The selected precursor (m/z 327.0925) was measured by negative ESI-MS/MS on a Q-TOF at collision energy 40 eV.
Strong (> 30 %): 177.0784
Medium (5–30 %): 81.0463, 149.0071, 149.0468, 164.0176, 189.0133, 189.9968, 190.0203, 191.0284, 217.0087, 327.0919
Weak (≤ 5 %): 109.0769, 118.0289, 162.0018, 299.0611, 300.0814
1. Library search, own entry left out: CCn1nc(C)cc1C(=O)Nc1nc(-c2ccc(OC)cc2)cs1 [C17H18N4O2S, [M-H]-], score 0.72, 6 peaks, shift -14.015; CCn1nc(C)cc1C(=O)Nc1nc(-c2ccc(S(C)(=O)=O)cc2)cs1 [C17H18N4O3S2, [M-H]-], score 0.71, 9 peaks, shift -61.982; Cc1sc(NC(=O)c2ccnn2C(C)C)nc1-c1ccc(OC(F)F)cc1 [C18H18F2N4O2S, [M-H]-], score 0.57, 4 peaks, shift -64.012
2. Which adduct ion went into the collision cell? [M-H]-
3. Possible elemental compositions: C16H16N4O2S (+1.2 ppm), C13H23ClFO4P (-2.7 ppm), C11H17ClN8S (+3.8 ppm), C11H16F4N4OS (+5.1 ppm), C16H13FN4O3 (+7.9 ppm); 73 CHNOPSFCl formulas within 10 ppm
4. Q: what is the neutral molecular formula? C16H16N4O2S
5. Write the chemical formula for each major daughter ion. 217.0087 C10H5N2O2S-, 190.0203 C9H6N2OS-, 81.0463 C4H5N2-
6. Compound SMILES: CCn1nc(C)cc1C(=O)Nc1nc(-c2cccc(O)c2)cs1
